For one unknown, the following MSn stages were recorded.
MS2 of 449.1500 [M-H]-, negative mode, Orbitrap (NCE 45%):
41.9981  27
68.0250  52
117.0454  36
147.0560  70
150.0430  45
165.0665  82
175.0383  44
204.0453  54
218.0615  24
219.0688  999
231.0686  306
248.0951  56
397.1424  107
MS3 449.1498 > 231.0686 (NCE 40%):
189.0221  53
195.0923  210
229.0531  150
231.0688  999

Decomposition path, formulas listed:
C23H22ClN6O2- -(C10H10N4O2)-> C13H12ClN2-
Formula: C23H23ClN6O2
Class: Triazoles
Smiles: COc1ccc(-n2nccn2)c(C(=O)N2CCCC2(C)c2nc3c(C)c(Cl)ccc3[nH]2)c1
Name: Nemorexant
